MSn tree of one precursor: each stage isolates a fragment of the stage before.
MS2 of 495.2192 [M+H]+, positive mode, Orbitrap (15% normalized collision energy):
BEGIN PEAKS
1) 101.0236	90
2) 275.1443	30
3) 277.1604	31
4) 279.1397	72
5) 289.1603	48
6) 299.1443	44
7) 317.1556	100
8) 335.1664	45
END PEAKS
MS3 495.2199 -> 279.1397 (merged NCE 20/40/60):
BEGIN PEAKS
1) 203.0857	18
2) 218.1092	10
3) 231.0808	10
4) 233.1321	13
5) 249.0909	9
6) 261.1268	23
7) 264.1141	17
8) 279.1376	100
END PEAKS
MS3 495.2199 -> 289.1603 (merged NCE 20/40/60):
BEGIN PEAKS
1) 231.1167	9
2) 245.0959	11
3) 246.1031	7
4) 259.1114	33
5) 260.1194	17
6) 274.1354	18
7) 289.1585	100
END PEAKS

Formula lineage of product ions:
C26H33F2O7+ -(C8H11FO5)-> C18H22FO2+
Question: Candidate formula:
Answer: C26H32F2O7
Question: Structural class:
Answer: Lipids and lipid-like molecules > Steroids and steroid derivatives > Pregnane steroids
Question: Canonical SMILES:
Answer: CC(=O)OCC(=O)C1(OC(C)=O)C(C)CC2C3CC(F)C4=CC(=O)C=CC4(C)C3(F)C(O)CC21C
Question: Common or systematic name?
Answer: Diflorasone diacetate
